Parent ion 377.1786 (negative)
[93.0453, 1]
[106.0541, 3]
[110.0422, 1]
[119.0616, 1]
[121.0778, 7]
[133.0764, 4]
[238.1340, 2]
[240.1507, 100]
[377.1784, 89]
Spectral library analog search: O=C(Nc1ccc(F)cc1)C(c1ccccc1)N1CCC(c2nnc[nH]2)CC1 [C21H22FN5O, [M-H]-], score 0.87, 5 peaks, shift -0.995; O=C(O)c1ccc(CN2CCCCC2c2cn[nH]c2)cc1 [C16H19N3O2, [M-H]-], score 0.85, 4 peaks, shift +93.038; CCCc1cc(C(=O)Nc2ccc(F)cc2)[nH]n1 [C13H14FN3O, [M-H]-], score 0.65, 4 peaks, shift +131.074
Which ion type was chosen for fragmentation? [M-H]-
Assigned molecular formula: C22H23FN4O
Annotated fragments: 240.1507 C15H18N3-; 133.0764 C8H9N2-
Molecule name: N-(4-fluorophenyl)-2-phenyl-2-[4-(1H-pyrazol-5-yl)piperidin-1-yl]acetamide
Enter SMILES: O=C(Nc1ccc(F)cc1)C(c1ccccc1)N1CCC(c2ccn[nH]2)CC1
Which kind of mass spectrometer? Bruker timsTOF Pro 2
Collision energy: 20/40/60 eV combined
CCS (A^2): 193.9
